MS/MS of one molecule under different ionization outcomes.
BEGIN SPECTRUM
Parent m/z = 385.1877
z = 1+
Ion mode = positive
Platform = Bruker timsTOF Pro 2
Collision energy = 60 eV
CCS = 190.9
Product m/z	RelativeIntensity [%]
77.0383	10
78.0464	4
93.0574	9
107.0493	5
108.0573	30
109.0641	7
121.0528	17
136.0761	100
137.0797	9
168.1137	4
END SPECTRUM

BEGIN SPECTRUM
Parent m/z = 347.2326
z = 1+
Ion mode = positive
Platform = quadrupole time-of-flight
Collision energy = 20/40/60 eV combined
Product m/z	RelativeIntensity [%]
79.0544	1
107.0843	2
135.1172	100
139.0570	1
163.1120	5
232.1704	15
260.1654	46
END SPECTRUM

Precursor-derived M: 346.2245 from 385.1877 as [M+K]+; 346.2253 from 347.2326 as [M+H]+.
- From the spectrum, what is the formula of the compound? C20H30N2O3
- Major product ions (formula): from the [M+K]+ precursor, 136.0761 C8H10NO+; 121.0528 C7H7NO+; 108.0573 C7H8O+; 107.0493 C7H7O+; 93.0574 C6H7N+
- Top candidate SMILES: O=C(C1CCCN1C(=O)C12CC3CC(CC(C3)C1)C2)N1CCC(O)C1
